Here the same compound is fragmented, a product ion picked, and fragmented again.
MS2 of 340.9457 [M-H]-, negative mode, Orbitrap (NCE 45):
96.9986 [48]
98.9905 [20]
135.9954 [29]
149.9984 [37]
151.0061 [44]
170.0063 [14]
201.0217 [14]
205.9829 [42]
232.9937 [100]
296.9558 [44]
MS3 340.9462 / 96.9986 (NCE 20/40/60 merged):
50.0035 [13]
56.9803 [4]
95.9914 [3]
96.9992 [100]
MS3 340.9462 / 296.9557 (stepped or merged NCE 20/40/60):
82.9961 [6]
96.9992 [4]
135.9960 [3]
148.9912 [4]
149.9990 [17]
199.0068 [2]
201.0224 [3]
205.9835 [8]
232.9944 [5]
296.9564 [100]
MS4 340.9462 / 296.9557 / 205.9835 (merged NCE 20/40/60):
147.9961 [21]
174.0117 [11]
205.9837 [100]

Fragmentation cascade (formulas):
C12H6ClN2O4S2-, minus CO2 gives C11H6ClN2O2S2-
FORMULA: C12H7ClN2O4S2
SMILES: N#Cc1cc(NS(=O)(=O)c2ccc(C(=O)O)s2)ccc1Cl
